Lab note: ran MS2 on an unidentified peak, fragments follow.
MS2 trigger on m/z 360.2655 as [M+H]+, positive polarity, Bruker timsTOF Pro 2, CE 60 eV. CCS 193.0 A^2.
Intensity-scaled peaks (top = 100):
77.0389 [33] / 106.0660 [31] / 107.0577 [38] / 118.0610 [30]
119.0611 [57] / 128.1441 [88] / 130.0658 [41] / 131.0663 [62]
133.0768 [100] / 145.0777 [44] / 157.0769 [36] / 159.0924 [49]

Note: [M+H]+ assumed; M = 360.2655 - 1.0073 = 359.2582 Da.
Q: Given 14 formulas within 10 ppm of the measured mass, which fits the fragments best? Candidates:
C19H38NO3P -2.0 ppm, 58%
C21H33N3O2 +2.6 ppm, 83%
C14H30FN9O +6.9 ppm, 47%
Selected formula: C21H33N3O2 (error +2.6 ppm, RDBE 7).
Which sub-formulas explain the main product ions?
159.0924 C10H11N2+, loss of C11H23NO2
145.0777 C9H9N2+, loss of C12H25NO2
133.0768 C8H9N2+, loss of C13H25NO2
128.1441 C8H18N+, loss of C13H16N2O2
119.0611 C7H7N2+, loss of C14H27NO2
Suggested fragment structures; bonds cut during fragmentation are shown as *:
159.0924 *Cn1nccc1C12CCC(C1)C2*
145.0777 *C1C2CCC1(c1ccnn1*)C2
128.1441 *N1CCC(CC)(CC)C1
Confirmed: CCC1(CC)CCN(C(=O)C2C3CCC2(c2ccnn2CCOC)C3)C1 (C21H33N3O2).
